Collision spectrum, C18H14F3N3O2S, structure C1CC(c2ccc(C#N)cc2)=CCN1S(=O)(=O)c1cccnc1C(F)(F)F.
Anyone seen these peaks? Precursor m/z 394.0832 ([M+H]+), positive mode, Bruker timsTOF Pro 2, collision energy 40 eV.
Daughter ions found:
mz,intensity
183.092,100
128.031,49
148.037,29
147.029,11
164.032,11
219.004,10
136.038,9
181.076,7
116.050,7
156.081,6
239.010,6
101.020,6
140.050,6
166.065,5
168.069,5
144.026,4
CCS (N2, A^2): 193.8
